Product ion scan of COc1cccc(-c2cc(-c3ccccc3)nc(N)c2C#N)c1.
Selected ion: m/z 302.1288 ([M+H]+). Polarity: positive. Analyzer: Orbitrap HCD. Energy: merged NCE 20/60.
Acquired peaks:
moz=208.0998 | RelativeIntensity=7
moz=233.0957 | RelativeIntensity=4
moz=242.0844 | RelativeIntensity=8 | label=C17H10N2+
moz=258.1030 | RelativeIntensity=8 | label=C17H12N3+
moz=259.1108 | RelativeIntensity=53
moz=302.1291 | RelativeIntensity=100 | label=C19H16N3O+
